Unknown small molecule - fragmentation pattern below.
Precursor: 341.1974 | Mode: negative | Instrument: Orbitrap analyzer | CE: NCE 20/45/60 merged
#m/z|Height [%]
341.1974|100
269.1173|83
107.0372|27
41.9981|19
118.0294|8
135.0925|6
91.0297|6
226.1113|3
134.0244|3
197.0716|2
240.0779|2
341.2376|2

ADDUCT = [M-H]-
FORMULA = C19H26N4O2
SMILES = CN(C)CCOc1ccc(NC(=O)c2n[nH]c3c2CCCCC3)cc1
